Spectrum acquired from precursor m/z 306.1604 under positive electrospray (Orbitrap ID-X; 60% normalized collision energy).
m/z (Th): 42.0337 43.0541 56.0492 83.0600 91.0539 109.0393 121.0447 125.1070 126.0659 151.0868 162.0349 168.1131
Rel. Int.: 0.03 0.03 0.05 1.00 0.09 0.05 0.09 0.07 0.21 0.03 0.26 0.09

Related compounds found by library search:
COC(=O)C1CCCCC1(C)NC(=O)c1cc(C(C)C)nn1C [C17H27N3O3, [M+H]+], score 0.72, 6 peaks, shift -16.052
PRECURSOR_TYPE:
[M+H]+
Molecule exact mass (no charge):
305.1540
What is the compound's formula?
C16H20FN3O2
Compound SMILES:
CC(C)c1cc(C(=O)NC(CO)c2ccc(F)cc2)n(C)n1
